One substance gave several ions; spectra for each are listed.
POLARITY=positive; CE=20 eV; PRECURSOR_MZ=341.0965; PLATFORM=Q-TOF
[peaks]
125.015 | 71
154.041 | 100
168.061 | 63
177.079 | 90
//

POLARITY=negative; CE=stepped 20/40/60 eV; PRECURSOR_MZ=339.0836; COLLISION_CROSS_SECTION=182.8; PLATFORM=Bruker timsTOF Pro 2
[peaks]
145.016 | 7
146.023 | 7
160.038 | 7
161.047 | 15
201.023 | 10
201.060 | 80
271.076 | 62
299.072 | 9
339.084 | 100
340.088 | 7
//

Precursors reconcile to 340.0892 from 341.0965 as [M+H]+, 340.0909 from 339.0836 as [M-H]-.
1. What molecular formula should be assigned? C15H15ClF2N4O
2. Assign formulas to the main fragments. from the [M+H]+ precursor, 154.041 C8H9ClN+; 125.015 C7H6Cl+
3. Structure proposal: Cn1ncc(NC(=O)N2CC(c3ccc(Cl)cc3)C2)c1C(F)F
